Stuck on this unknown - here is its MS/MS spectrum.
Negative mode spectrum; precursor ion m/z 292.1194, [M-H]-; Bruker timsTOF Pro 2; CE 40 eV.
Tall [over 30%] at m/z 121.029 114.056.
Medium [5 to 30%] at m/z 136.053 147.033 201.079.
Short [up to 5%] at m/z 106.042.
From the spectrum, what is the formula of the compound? C15H19NO5. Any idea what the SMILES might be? c1ccc(OC)c(CC(=O)N2CCC(C(=O)O)C2)c1OC. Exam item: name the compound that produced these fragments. 1-[2-(2,6-dimethoxyphenyl)acetyl]pyrrolidine-3-carboxylic acid.
